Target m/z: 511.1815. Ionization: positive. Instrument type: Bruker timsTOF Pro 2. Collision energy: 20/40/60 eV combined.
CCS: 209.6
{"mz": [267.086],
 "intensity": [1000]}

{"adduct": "[2M+Na]+", "formula": "C12H12N4O2"}
